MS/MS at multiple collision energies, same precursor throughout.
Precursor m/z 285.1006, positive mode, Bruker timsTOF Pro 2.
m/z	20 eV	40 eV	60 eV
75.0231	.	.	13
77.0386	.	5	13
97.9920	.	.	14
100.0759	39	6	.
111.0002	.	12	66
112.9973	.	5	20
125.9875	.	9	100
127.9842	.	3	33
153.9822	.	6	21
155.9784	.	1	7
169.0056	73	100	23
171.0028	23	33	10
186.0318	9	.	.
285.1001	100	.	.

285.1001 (C13H18ClN2O3+) is most intense at low collision energy but is overtaken by 125.9875 (C6H3ClO+) at high collision energy.
PRECURSOR_TYPE: [M+H]+. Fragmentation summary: 169.0056 C8H6ClO2+; 153.9822 C7H3ClO2+; 125.9875 C6H3ClO+; 111.0002 C6H4Cl+; 100.0759 C5H10NO+; 97.9920 C5H3Cl+; 77.0386 C6H5+; 75.0231 C6H3+. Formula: C13H17ClN2O3. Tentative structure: COc1ccc(Cl)cc1C(=O)NCC1CNCCO1.
